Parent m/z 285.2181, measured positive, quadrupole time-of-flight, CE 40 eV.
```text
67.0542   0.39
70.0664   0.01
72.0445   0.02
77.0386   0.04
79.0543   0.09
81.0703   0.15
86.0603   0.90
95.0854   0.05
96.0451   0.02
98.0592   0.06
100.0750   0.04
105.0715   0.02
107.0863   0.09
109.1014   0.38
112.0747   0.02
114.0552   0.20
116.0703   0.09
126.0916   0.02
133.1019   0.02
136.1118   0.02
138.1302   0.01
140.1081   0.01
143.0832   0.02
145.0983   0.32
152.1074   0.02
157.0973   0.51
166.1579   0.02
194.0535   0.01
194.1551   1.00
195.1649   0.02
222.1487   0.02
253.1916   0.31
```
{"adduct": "[M+H]+", "candidate_formulas": "C15H28N2O3 (+2.9 ppm), C13H25FN6 (-5.8 ppm), C15H28F4 (-6.7 ppm), C8H25FN8O2 (+8.4 ppm), C10H26F2N6O (-9.8 ppm)", "formula": "C15H28N2O3", "smiles": "CNC(=O)C1CN(CC2(OC)CCCCCC2)CCO1"}
